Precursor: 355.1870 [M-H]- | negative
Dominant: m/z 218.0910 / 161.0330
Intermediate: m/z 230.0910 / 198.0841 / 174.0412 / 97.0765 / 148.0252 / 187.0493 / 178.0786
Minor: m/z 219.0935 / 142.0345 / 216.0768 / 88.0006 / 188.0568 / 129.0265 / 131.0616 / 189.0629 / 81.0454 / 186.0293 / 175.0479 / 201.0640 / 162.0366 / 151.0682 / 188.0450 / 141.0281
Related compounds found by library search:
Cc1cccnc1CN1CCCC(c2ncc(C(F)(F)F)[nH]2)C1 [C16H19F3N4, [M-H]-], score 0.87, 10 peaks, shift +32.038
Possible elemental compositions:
C12H29ClN6O4 (+1.1 ppm), C13H24F4N6O (-1.4 ppm), C16H23F3N6 (+1.8 ppm), C13H30ClFN6S (+4.9 ppm); 46 CHNOPSFCl formulas within 10 ppm
Suggest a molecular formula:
C16H23F3N6
Formula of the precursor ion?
C16H22F3N6-
What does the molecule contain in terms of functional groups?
tertiary amine; piperidine; imidazole; trifluoromethyl
Name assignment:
1-[(1-tert-butyl-1H-1,2,4-triazol-5-yl)methyl]-3-[5-(trifluoromethyl)-1H-imidazol-2-yl]piperidine
Q: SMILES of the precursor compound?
CC(C)(C)n1ncnc1CN1CCCC(c2ncc(C(F)(F)F)[nH]2)C1
Instrument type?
Bruker timsTOF Pro 2
Collision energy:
60 eV
CCS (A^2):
189.9
